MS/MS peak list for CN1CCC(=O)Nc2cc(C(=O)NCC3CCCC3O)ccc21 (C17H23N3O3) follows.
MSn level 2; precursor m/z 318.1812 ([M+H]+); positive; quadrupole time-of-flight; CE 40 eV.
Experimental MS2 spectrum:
203.082 100.0 = C11H11N2O2+
133.076 16.7 = C8H9N2+
175.087 9.0 = C10H11N2O+
121.076 4.9 = C7H9N2+
147.092 4.0 = C9H11N2+
CCS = 183.1
